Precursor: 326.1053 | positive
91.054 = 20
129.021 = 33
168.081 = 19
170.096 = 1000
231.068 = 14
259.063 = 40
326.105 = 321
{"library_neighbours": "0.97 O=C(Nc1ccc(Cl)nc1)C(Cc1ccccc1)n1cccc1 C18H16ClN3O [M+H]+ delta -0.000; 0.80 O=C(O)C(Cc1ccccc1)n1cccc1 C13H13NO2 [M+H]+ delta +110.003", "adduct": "[M+H]+", "formula": "C18H16ClN3O", "smiles": "O=C(Nc1ccc(Cl)cn1)C(Cc1ccccc1)n1cccc1", "instrument": "Orbitrap ID-X", "collision_energy": "NCE 20"}
